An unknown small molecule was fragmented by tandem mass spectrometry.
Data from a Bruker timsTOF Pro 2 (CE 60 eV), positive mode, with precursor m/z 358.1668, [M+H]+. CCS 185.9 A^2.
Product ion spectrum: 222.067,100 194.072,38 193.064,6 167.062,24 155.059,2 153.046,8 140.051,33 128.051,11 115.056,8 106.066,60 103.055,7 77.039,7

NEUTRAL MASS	357.1590
PRECURSOR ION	C21H20N5O+
FRAGMENTS	222.067 C13H8N3O+; 194.072 C12H8N3+; 106.066 C7H8N+; 77.039 C6H5+
DIAGNOSTIC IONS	77.039 = phenyl
FORMULA	C21H19N5O
RDBE	15
GROUPS	amide; benzene ring; pyridine; pyrazole; pyrimidine
SMILES	CN(CCc1ccncc1)C(=O)c1cnn2c(-c3ccccc3)ccnc12
